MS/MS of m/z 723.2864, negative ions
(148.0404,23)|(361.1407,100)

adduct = [2M-H]-
formula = C18H22N2O6
fragments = 361.1407 C18H21N2O6-, 148.0404 C8H6NO2-
groups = carboxylic acid; amide; methoxy; nitrile; benzene ring
smiles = COc1cc(C#N)ccc1OCC(=O)N(CCC(=O)O)C1CCOCC1
name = 3-[2-(4-cyano-2-methoxyphenoxy)-N-(oxan-4-yl)acetamido]propanoic acid
instrument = Bruker timsTOF Pro 2
collision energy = 20 eV
ccs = 262.5
